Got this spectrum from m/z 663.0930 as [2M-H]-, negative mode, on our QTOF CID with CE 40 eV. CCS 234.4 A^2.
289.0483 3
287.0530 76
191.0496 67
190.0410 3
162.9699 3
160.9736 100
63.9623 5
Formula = C12H16N2O5S2
Groups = carboxylic acid; amide; sulfonamide; pyrrolidine; thiophene
Smiles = O=C(O)Cc1ccc(S(=O)(=O)NCC(=O)N2CCCC2)s1
